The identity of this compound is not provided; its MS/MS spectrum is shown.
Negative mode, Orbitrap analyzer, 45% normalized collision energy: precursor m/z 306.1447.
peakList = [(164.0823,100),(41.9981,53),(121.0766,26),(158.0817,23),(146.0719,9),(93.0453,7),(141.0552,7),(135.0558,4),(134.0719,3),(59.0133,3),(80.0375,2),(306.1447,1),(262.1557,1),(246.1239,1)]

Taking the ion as [M-H]-, the neutral mass is 306.1447 + 1.0073 = 307.1520 Da.
Mass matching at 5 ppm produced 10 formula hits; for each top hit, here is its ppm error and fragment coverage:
C9H22N7O3P -0.6 ppm, 96%
C13H23F2N3OS -3.3 ppm, 94%
C15H21N3O4 -4.0 ppm, 100%
C11H17N9O2 +4.7 ppm, 86%
Fragment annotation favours C15H21N3O4, with a -4.0 ppm error and RDBE of 7.
Product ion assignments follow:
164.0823 C8H10N3O-, loss of C7H10O3
158.0817 C7H12NO3-, loss of C8H8N2O
146.0719 C8H8N3-, loss of C7H12O4
141.0552 C7H9O3-, loss of C8H11N3O
135.0558 C7H7N2O-, loss of C8H13NO3
134.0719 C7H8N3-, loss of C8H12O4
121.0766 C7H9N2-, loss of C8H11NO4
93.0453 C5H5N2-, loss of C10H15NO4
41.9981 CNO-, loss of C14H20N2O3; cyanate
Bond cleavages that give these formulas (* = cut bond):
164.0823 *NC(=O)C1CCc2cncn2C1
158.0817 *NC1(CC(=O)O)CCCOC1
141.0552 *C1(CC(=O)O)CCCOC1
121.0766 *C1CCc2cncn2C1
Structure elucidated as O=C(O)CC1(NC(=O)C2CCc3cncn3C2)CCCOC1; its formula is C15H21N3O4.
